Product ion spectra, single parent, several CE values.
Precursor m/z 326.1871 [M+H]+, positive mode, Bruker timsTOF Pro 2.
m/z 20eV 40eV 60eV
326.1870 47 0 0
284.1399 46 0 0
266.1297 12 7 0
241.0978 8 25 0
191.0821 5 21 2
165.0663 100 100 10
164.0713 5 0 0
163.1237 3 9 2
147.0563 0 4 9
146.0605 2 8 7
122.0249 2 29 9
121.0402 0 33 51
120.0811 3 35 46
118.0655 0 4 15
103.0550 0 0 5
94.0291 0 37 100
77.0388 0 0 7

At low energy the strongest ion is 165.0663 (C8H9N2O2+), but at high energy 94.0291 (C5H4NO+) outgrows it.
FRAGMENTS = 284.1399 C16H18N3O2+, 266.1297 C16H16N3O+, 191.0821 C10H11N2O2+, 165.0663 C8H9N2O2+, 122.0249 C6H4NO2+, 121.0402 C6H5N2O+, 120.0811 C8H10N+, 118.0655 C8H8N+
FORMULA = C19H23N3O2
SMILES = CC(C)Oc1cccnc1C(=O)N1CCN(c2ccccc2)CC1
